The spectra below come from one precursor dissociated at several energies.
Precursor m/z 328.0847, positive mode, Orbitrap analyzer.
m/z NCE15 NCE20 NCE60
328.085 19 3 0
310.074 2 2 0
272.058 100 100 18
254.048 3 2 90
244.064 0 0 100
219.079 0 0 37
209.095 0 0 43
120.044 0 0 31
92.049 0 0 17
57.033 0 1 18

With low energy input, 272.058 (C14H11ClN3O+) is the prominent product ion; with high energy input, 244.064 (C13H11ClN3+) is.
- Determine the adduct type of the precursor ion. [M+H]+
- Major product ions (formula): 272.058 C14H11ClN3O+, 254.048 C14H9ClN3+, 244.064 C13H11ClN3+, 120.044 C7H6NO+, 92.049 C6H6N+, 57.033 C3H5O+
- Proposed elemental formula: C17H14ClN3O2
- Compound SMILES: c1c(Cl)ccc2[nH]c(=O)c(-c3ccccc3NC(=O)CC)nc12
